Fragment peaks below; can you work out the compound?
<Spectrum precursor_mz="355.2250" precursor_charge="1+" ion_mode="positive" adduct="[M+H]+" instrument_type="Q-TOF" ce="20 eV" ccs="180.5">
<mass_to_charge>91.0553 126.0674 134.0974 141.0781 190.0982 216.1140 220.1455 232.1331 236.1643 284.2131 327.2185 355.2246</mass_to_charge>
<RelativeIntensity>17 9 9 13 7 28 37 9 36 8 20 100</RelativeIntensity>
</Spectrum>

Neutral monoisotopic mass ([M+H]+): 355.2250 - 1.0073 = 354.2177 Da
Candidate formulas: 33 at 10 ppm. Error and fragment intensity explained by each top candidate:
C16H27FN6O2 -0.6 ppm, 86%
C17H31N4O2P -2.1 ppm, 86%
C19H26N6O +2.6 ppm, 100%
best_formula=C19H26N6O ppm_error=+2.6 rdbe=10
Top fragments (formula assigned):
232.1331 C12H16N4O+, loss of C7H11N2
134.0974 C9H12N+, loss of C10H15N5O
91.0553 C7H7+, loss of C12H20N6O; benzyl/tropylium
Putative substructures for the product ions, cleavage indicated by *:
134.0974 *CCN(*)Cc1ccccc1
91.0553 *Cc1ccccc1
Identified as O=C(Cn1cnnn1)N1CCN(Cc2ccccc2)C2(CCCCC2)C1 (molecular formula C19H26N6O).
